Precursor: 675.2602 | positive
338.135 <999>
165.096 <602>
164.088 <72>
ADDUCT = [2M+H]+
FORMULA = C16H20FN3O2S
PRECURSOR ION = C32H41F2N6O4S2+
INSTRUMENT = Bruker timsTOF Pro 2
COLLISION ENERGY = 20/40/60 eV combined
CCS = 239.6
